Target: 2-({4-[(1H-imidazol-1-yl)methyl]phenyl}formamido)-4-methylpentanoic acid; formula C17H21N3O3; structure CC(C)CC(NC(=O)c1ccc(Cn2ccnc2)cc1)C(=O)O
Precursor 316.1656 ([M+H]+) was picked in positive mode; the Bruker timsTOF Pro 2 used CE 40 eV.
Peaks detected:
strong (>30%): 91.0546 [C7H7+] 118.0419 119.0495 [C8H7O+] 120.0812 174.0555 [C10H8NO2+]
medium (5-30%): 90.0465 [C7H6+] 93.0697 [C7H9+] 105.0704 106.0656 [C7H8N+] 130.0659 134.0605 [C8H8NO+] 146.0606 [C9H8NO+] 148.0763 [C9H10NO+] 161.0866 171.1052 [C12H13N+] 174.1287 [C12H16N+] 184.1126 [C13H14N+] 186.1282 [C13H16N+] 192.0659 [C10H10NO3+] 204.1390 [C13H18NO+]
